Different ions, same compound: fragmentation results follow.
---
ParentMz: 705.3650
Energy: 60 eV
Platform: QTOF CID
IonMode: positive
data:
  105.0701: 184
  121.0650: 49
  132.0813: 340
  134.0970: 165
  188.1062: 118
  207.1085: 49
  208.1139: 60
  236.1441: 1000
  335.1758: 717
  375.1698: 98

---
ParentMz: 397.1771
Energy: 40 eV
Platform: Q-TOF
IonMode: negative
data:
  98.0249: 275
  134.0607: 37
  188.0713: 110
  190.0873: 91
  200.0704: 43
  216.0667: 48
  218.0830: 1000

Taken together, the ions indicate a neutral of 352.1789 from 705.3650 as [2M+H]+, 352.1789 from 397.1771 as [M+HCOO]-.
Give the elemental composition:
C21H24N2O3
Fragment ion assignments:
from the [2M+H]+ precursor, 335.1758 C21H23N2O2+; 188.1062 C12H14NO+; 134.0970 C9H12N+; 132.0813 C9H10N+; 105.0701 C8H9+
SMILES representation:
CCc1ccccc1N1CC(C(=O)NCc2cccc(CO)c2)CC1=O
